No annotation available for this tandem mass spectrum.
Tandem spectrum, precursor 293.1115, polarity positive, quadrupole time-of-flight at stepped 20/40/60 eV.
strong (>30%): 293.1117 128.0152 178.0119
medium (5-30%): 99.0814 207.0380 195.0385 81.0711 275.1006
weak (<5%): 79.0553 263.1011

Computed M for [M+H]+: 293.1115 - 1.0073 = 292.1042
Of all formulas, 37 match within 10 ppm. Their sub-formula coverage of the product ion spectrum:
C15H17FN2OS -1.2 ppm, 100%
C12H15F3N2O3 +2.6 ppm, 100%
C10H12N8O3 +3.4 ppm, 100%
C10H20N4O2S2 +5.0 ppm, 100%
C15H14F2N2O2 +6.5 ppm, 100%
Although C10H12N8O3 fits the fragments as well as C12H15F3N2O3 does, the formula is C12H15F3N2O3 (+2.6 ppm, RDBE 5).
Working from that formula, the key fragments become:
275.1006 C12H14F3N2O2+, loss of water (H2O)
207.0380 C7H6F3N2O2+, loss of C5H10O
195.0385 C6H6F3N2O2+, loss of C6H10O
178.0119 C6H3F3NO2+, loss of C6H13NO
99.0814 C6H11O+, loss of C6H5F3N2O2
81.0711 C6H9+, loss of C6H7F3N2O3
Product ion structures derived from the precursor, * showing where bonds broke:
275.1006 *CCC(C)(C*)CNC(=O)c1c(C)noc1C(F)(F)F
207.0380 *CNC(=O)c1c(C)noc1C(F)(F)F
195.0385 *NC(=O)c1c(C)noc1C(F)(F)F
178.0119 *C(=O)c1c(C)noc1C(F)(F)F
Pretty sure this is Cc1noc(C(F)(F)F)c1C(=O)NCC1(C)CCOC1 - formula checks out as C12H15F3N2O3.
